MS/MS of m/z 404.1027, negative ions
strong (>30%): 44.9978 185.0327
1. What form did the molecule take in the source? [M-H]-
2. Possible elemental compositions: C20H15F4N3O2 (-0.2 ppm), C11H21ClF5N3O5 (+2.4 ppm), C16H22F2N3O3PS (+3.0 ppm); 85 CHNOPSFCl formulas within 5 ppm
3. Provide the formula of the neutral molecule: C20H15F4N3O2
4. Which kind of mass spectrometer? Orbitrap ID-X
5. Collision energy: NCE 60
